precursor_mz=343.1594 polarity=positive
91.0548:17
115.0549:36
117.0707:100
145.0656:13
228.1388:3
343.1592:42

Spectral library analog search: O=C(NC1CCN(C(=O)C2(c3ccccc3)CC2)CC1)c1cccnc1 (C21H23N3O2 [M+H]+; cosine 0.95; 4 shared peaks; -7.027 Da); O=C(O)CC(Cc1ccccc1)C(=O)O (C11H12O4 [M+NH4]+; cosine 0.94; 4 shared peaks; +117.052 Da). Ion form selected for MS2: [M+H]+. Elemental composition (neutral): C18H22N4OS. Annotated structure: c1ccccc1C1(C(=O)N2CCCC(Nc3nc(C)ns3)C2)CC1. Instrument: Bruker timsTOF Pro 2. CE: stepped 20/40/60 eV. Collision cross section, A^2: 178.8.
